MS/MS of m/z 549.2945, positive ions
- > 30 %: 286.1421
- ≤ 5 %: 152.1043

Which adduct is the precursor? [2M+Na]+
Suggest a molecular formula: C15H21NO3
Peak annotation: 286.1421 C15H21NNaO3+
Structure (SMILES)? O=C(Cc1ccccc1O)NCC1CCCCC1O
MS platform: Bruker timsTOF Pro 2
Collision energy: stepped 20/40/60 eV
Collision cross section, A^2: 229.7
